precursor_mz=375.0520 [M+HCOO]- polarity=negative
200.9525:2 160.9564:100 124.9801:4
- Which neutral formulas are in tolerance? C14H16Cl2N2O3 (0.0 ppm), C11H4F2N10O (+0.1 ppm), C9H15FN2O8S (+1.5 ppm), C8H17Cl2N6O2P (+3.1 ppm), C14H19O3PS2 (+7.5 ppm); 98 CHNOPSFCl formulas within 10 ppm
- Anyone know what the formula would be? C14H16Cl2N2O3
- Fragment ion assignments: 160.9564 C6H3Cl2O-; 124.9801 C6H2ClO-
- Assigned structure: NC(=O)C1CCCN(C(=O)COc2ccc(Cl)cc2Cl)C1
- Instrument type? Bruker timsTOF Pro 2
- Energy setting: 40 eV
- Collision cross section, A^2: 183.6
